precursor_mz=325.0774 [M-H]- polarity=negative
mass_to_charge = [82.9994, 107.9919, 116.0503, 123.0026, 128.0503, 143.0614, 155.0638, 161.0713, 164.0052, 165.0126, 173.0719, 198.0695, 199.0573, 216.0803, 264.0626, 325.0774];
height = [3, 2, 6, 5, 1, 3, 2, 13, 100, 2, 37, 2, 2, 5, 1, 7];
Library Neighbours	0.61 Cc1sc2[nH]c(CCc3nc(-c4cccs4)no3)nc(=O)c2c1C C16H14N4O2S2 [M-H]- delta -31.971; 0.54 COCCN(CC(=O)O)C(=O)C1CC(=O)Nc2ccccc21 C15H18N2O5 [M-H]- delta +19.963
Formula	C16H14N4O2S
Rdbe	12
Smiles	NC(=O)C1Cc2ccccc2N1Cc1nc(-c2cccs2)no1
Instrument	Bruker timsTOF Pro 2
Collision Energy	20 eV
Ccs	176.0
